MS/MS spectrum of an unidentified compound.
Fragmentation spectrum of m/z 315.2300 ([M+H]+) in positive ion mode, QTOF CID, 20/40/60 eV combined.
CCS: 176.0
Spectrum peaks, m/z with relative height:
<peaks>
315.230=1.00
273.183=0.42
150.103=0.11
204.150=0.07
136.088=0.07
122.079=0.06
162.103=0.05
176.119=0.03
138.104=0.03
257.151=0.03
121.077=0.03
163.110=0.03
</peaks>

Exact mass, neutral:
314.2219
How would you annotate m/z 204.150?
C12H18N3+
So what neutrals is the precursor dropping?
C3H6 (propene) to 273.183
Formula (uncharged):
C17H26N6
What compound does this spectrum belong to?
2-(propan-2-yl)-4-{4-[4-(propan-2-yl)-4H-1,2,4-triazol-3-yl]piperidin-1-yl}pyrimidine
Suggested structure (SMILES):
C1(c2nncn2C(C)C)CCN(c2ccnc(C(C)C)n2)CC1
